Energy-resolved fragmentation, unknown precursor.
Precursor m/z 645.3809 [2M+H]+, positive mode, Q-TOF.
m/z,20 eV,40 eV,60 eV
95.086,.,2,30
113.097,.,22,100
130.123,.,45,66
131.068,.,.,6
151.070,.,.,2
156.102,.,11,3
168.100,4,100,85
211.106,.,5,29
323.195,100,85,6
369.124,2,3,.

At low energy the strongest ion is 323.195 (C15H26F3N2O2+), but at high energy 113.097 (C7H13O+) outgrows it.
formula: C15H25F3N2O2
name: 1-[1-(oxan-4-yl)ethyl]-3-[3-(trifluoromethyl)cyclohexyl]urea
smiles: CC(NC(=O)NC1CCCC(C(F)(F)F)C1)C1CCOCC1
